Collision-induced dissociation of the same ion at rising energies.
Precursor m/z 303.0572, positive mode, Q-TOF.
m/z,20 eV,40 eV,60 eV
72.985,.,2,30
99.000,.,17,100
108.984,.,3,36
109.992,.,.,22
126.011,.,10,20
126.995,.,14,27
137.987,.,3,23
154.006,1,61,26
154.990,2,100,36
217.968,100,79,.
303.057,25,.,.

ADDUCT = [M+H]+
FRAGMENTS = 217.968 C7H5ClNO3S+, 137.987 C7H3ClO+, 108.984 C6H2Cl+
FORMULA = C12H15ClN2O3S
SMILES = C=C(C)CN(C)C(=O)c1ccc(S(N)(=O)=O)cc1Cl
